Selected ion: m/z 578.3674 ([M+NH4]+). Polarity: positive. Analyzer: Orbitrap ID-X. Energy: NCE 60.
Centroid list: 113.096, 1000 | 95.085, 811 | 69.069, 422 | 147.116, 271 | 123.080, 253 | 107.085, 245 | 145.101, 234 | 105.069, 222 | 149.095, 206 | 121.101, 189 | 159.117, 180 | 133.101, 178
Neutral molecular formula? C32H48O8
Chemical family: Lipids and lipid-like molecules > Steroids and steroid derivatives
Title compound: Dihydrocucurbitacin b
Structure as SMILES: CC(=O)OC(C)(C)CCC(=O)C(C)(O)C1C(O)CC2(C)C3CC=C4C(CC(O)C(=O)C4(C)C)C3(C)C(=O)CC12C
Reported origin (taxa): Bryonia alba, Wilbrandia ebracteata, Bryonia dioica, Begonia nantoensis and 1 more
